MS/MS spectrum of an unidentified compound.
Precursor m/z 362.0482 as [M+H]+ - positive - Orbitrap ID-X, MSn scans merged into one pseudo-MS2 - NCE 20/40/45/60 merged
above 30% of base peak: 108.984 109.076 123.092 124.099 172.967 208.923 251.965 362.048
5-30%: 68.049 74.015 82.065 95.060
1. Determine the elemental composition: C14H17Cl2N3O2S
2. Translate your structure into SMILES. CCn1ncc(CN(C)S(=O)(=O)c2cc(Cl)ccc2Cl)c1C
